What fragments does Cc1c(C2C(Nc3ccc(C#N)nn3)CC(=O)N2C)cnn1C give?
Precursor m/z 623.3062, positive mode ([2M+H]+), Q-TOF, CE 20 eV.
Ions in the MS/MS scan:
strong (>30%): 312.1574 [C15H18N7O+]
medium (5-30%): 216.0889 [C10H10N5O+]
weak (<5%): 97.0753 [C5H9N2+]
CCS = 243.7
